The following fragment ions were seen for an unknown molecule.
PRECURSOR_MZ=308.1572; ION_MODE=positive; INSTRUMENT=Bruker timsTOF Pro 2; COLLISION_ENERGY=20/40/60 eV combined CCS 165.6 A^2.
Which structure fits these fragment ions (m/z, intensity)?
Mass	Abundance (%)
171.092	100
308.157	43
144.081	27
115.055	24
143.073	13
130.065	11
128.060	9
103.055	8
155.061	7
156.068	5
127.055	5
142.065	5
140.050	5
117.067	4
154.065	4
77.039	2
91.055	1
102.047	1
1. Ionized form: [M+H]+
2. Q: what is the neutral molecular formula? C16H19F2N3O
3. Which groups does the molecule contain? alcohol; tertiary amine; benzene ring; pyrrolidine; pyrazole
4. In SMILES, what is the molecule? Cn1nccc1-c1ccccc1CN1CCC(O)(C(F)F)C1
